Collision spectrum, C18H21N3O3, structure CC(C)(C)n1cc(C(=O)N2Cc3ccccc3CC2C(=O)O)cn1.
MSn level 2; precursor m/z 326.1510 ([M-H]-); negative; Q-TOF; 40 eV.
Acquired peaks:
strong (over 30%) at m/z 123.0923 [C7H11N2-]	226.0988 [C13H12N3O-]	255.1497 [C16H19N2O-]	239.1190 [C15H15N2O-]	199.0878.
medium (5 to 30%) at m/z 282.1625 [C17H20N3O-]	130.0654 [C9H8N-]	158.0617 [C10H8NO-]	198.0799 [C12H10N2O-]	183.0560 [C11H7N2O-]	224.0822 [C13H10N3O-]	67.0300 [C3H3N2-]	93.0094 [C4HN2O-]	115.0547 [C9H7-]	209.0716 [C13H9N2O-]	178.0984 [C9H12N3O-].
weak (up to 5%) at m/z 172.0765 [C11H10NO-]	182.0605	234.0661 [C14H8N3O-]	107.0618 [C6H7N2-].
Collision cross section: 185.4
